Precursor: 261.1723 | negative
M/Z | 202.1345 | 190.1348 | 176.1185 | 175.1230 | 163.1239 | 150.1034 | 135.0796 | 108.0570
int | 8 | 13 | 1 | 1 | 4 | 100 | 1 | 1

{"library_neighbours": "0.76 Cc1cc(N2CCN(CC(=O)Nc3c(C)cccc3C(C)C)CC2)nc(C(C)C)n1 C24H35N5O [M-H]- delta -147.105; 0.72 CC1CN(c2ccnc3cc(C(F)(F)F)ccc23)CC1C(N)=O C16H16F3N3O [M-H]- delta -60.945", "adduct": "[M-H]-", "formula": "C14H22N4O", "smiles": "CC(C)(C)c1nccc(NC2CCCC2C(N)=O)n1", "name": "2-[(2-tert-butylpyrimidin-4-yl)amino]cyclopentane-1-carboxamide", "instrument": "Bruker timsTOF Pro 2", "collision_energy": "40 eV", "ccs": "167.2"}
